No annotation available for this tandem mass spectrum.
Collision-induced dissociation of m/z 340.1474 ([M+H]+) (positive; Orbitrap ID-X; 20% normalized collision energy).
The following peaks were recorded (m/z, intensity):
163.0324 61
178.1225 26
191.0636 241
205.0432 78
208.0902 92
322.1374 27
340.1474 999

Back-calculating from [M+H]+, 340.1474 - 1.0073 yields a neutral mass of 339.1401 Da.
Accurate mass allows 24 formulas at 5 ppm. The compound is C19H21N3OS (-1.2 ppm, 11 rings plus double bonds).
Fragment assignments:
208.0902 C10H14N3S+, loss of C9H8O
205.0432 C10H9N2OS+, loss of C9H13N
191.0636 C10H11N2S+, loss of C9H11NO
163.0324 C8H7N2S+, loss of C11H15NO
Matched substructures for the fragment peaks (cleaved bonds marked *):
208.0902 *NCCc1nc(-c2cccs2)cn1C
191.0636 *CCc1nc(-c2cccs2)cn1C
163.0324 *c1nc(-c2cccs2)cn1C
What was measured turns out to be Cn1cc(-c2cccs2)nc1CCNC(=O)CCc1ccccc1, i.e. C19H21N3OS.
